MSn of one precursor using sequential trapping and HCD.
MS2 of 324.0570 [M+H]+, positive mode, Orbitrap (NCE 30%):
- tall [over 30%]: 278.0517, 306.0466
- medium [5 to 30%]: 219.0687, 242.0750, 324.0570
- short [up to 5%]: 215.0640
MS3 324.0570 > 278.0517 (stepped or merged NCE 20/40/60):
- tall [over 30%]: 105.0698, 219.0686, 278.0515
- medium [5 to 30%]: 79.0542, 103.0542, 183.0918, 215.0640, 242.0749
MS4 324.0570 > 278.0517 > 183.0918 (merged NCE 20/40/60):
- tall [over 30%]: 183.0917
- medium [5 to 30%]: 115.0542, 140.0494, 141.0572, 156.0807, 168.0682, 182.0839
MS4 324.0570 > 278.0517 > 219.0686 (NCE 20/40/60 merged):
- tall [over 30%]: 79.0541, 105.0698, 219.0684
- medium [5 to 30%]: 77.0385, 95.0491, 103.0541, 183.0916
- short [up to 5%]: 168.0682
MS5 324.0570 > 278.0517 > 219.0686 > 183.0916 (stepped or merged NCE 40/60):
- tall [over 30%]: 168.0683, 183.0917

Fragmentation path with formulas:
C14H15ClN3O2S+ -(CH2O2)-> C13H13ClN3S+ -(CH2ClNS)-> C12H11N2+
C14H15ClN3O2S+ -(CH2O2)-> C13H13ClN3S+ -(CHNS)-> C12H12ClN2+ -(ClH)-> C12H11N2+
Question: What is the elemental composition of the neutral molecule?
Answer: C14H14ClN3O2S
Question: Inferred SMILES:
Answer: Cc1cccc(Nc2cc(Cl)nc(SCC(=O)O)n2)c1C
Question: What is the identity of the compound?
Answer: Pirinixic acid
